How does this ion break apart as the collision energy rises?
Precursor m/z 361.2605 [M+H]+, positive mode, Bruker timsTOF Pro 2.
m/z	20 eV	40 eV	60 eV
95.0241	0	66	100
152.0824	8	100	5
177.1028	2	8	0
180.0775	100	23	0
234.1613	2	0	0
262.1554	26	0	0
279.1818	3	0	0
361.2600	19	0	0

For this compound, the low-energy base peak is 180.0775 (C8H10N3O2+) and the high-energy base peak is 95.0241 (C4H3N2O+).
Question: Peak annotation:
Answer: 262.1554 C14H20N3O2+; 180.0775 C8H10N3O2+; 152.0824 C7H10N3O+; 95.0241 C4H3N2O+
Question: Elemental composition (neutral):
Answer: C20H32N4O2
Question: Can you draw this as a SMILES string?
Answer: CCN(CC(=O)N1CCCCCC1)C(=O)c1ccn(C2CCCCC2)n1
